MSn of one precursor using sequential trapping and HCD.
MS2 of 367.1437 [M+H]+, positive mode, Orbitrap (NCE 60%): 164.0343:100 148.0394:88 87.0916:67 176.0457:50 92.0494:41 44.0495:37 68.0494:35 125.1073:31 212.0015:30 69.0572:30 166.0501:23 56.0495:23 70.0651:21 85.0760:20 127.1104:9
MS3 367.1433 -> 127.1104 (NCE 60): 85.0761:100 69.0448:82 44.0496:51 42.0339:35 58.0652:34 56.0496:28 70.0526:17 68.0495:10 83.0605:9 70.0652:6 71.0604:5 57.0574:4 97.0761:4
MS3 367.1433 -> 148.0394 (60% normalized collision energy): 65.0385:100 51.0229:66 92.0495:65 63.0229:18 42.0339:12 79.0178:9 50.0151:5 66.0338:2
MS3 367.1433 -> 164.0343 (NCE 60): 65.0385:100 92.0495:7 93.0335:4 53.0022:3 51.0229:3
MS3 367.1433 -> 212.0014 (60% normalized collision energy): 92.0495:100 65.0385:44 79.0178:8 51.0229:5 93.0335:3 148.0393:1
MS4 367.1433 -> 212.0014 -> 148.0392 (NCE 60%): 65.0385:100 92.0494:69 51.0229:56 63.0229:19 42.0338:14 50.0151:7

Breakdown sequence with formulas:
C16H23N4O4S+ -(C10H10NO4S)-> C6H13N3+
C16H23N4O4S+ -(C8H17N3O2S)-> C8H6NO2+
C16H23N4O4S+ -(C8H17N3)-> C8H6NO4S+ -(O2S)-> C8H6NO2+
Give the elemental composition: C16H22N4O4S. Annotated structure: c12ccc(S(=O)(=O)N3CCC(N4CCNCC4)C3)cc1oc(=O)n2C.
